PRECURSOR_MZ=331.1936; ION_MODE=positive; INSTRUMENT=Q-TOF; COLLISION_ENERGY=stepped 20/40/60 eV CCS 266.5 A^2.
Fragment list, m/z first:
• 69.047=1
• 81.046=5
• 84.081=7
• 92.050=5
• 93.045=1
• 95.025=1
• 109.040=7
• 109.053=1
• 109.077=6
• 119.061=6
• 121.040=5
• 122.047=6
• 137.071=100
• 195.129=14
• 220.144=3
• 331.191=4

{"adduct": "[M+H]+", "formula": "C18H23FN4O", "smiles": "n1cc(C(=O)N2CCC(Nc3ccccc3F)CC2)c(C(C)C)[nH]1"}
